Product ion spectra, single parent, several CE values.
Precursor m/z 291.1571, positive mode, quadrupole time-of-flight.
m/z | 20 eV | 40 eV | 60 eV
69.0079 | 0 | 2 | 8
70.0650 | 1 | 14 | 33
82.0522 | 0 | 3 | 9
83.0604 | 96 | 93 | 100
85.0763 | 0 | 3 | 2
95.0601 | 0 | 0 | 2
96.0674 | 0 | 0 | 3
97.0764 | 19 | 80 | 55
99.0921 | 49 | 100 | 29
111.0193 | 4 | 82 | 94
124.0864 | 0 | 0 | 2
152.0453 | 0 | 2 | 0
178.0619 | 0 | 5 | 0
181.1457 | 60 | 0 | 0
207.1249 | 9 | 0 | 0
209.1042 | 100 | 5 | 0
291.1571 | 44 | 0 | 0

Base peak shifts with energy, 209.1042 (C9H13N4O2+) first, then 83.0604 (C4H7N2+) at the top of the ramp.
Name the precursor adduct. [M+H]+
Which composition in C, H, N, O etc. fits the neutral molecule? C13H18N6O2
Proposed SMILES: CN1CCN(C(=O)Nc2ccon2)CC1c1nccn1C
